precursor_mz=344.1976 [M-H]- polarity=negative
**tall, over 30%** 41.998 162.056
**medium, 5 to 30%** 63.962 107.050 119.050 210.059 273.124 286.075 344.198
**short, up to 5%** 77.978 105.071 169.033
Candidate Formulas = C9H25F2N9O3 (+0.1 ppm), C19H27N3O3 (-1.1 ppm), C12H24FN9O2 (+3.4 ppm), C14H30F3N3OS (-3.7 ppm); 15 CHNOPSFCl formulas within 5 ppm
Formula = C19H27N3O3
Diagnostic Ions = 41.998 = cyanate
Smiles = O=C(NCCc1cccc(O)c1)N1CCC(C(=O)N2CCCC2)CC1
Instrument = Orbitrap ID-X, MSn scans merged into one pseudo-MS2
Collision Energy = merged NCE 20/30/40/60
